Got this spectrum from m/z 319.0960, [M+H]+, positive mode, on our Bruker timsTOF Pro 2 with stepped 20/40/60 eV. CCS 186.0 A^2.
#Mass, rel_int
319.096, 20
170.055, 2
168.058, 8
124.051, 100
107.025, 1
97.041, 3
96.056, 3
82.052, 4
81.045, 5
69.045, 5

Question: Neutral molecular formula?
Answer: C15H15ClN4O2
Question: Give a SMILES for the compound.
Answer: Cn1cc(NC(=O)C(=O)N2CCc3ccc(Cl)cc3C2)cn1
